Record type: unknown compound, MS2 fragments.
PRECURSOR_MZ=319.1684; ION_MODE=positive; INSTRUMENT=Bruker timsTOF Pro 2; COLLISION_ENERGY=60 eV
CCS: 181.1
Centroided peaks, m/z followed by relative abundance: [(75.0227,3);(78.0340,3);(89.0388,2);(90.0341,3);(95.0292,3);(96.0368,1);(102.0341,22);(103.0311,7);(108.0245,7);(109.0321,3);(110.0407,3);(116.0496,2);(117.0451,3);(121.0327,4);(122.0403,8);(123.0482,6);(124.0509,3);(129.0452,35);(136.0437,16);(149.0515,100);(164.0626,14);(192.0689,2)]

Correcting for [M+H]+, the parent compound comes out at 319.1684 - 1.0073 = 318.1611 Da.
At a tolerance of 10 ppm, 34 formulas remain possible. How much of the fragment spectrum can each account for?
C14H26N2O4S -0.6 ppm, 61%
C15H19FN6O +2.2 ppm, 100%
C15H22N6S -4.8 ppm, 34%
C18H18N6 +5.7 ppm, 35%
C10H22N8O2S +7.8 ppm, 71%
Chosen: C15H19FN6O. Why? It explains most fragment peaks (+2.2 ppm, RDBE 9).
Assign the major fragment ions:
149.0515 C8H6FN2+, loss of C7H14N4O
136.0437 C7H5FN2+, loss of C8H15N4O
123.0482 C7H6FN+, loss of C8H14N5O
122.0403 C7H5FN+, loss of C8H15N5O
121.0327 C7H4FN+, loss of C8H16N5O
109.0321 C6H4FN+, loss of C9H16N5O
108.0245 C6H3FN+, loss of C9H17N5O
102.0341 C7H4N+, loss of C8H16FN5O
95.0292 C6H4F+, loss of C9H16N6O
Portions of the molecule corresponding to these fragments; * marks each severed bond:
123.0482 *CNc1ccc(*)c(F)c1
122.0403 *CNc1ccc(*)c(F)c1
121.0327 *CNc1ccc(*)c(F)c1
109.0321 *Nc1ccc(*)c(F)c1
Result: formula C15H19FN6O, SMILES CC(C)n1nnnc1-c1ccc(NCC(=O)NC2CC2)cc1F
